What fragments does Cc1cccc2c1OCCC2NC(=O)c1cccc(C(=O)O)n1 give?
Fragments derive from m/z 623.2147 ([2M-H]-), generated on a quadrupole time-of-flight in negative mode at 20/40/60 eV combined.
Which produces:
[160.0777,8] C10H10NO-
[239.0821,9] C14H11N2O2-
[267.1144,100] C16H15N2O2-
[311.1048,75] C17H15N2O4-
CCS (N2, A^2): 232.2
